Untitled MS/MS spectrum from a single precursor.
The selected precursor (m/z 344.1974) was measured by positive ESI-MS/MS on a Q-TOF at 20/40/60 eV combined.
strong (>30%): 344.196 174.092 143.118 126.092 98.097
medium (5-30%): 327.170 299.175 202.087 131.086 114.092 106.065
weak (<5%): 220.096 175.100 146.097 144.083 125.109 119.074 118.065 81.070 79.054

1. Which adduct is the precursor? [M+H]+
2. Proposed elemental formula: C19H25N3O3
3. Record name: 6-methyl-1-{2-[4-(2-oxopyrrolidin-1-yl)phenyl]acetyl}piperidine-3-carboxamide
4. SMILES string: c1cc(CC(=O)N2CC(C(N)=O)CCC2C)ccc1N1CCCC1=O
